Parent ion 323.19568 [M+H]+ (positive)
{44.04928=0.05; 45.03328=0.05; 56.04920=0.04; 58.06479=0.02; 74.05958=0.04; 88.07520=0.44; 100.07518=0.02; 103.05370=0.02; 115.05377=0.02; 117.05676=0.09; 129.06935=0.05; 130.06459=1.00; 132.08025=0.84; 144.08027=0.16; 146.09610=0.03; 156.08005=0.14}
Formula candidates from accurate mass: C10H23FN8O3 (+2.1 ppm), C17H26N2O4 (-2.6 ppm), C10H26N8O2S (-4.8 ppm), C15H25F3N2O2 (+4.9 ppm); 11 CHNOPSFCl formulas within 5 ppm. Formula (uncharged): C17H26N2O4. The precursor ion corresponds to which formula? C17H27N2O4+. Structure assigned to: 1-[(2-HYDROXY-3-METHOXYPROPYL)(2-HYDROXYETHYL)AMINO]-3-(1H-INDOL-1-YL)PROPAN-2-OL. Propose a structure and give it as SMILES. C(O)(CN(CCO)CC(O)COC)Cn1ccc2ccccc21. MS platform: Orbitrap ID-X. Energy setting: 60% (normalized).
